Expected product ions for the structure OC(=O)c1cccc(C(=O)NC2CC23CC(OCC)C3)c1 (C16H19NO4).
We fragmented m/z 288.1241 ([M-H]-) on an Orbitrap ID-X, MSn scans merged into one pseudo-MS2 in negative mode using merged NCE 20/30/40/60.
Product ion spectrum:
40.0191:6[C2H2N-] 41.0031:2[C2HO-] 41.9984:81[CNO-] 43.0188:5[C2H3O-] 65.0396:2[C5H5-] 68.0141:3[C3H2NO-] 83.0499:5[C5H7O-] 119.0503:62 120.0455:21[C7H6NO-] 146.0611:100[C9H8NO-] 161.0482:15[C9H7NO2-] 198.0923:19[C13H12NO-] 244.1340:20[C15H18NO2-] 288.1241:22[C16H18NO4-]
